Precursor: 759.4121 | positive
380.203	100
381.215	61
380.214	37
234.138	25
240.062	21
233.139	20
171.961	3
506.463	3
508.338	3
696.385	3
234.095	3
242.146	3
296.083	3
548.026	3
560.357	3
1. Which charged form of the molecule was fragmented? [2M+H]+
2. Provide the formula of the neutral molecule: C21H25N5O2
3. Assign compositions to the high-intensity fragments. 233.139 C12H17N4O+
4. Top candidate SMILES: O=C(C1Cc2ccccc21)N1CCN(c2cc(N3CCOCC3)ncn2)CC1
5. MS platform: Bruker timsTOF Pro 2
6. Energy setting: 20/40/60 eV combined
7. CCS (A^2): 269.4
